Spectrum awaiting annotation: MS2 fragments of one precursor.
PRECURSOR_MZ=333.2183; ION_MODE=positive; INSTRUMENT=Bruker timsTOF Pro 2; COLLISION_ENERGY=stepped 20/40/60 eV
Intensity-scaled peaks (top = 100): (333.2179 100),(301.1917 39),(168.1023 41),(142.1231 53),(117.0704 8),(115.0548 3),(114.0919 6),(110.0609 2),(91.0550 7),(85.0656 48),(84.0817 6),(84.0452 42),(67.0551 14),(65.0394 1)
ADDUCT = [M+H]+
FORMULA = C19H28N2O3
SMILES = CC1COC2(CCC2)CN1C(=O)NC(COC)Cc1ccccc1
NAME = N-(1-methoxy-3-phenylpropan-2-yl)-7-methyl-5-oxa-8-azaspiro[3.5]nonane-8-carboxamide
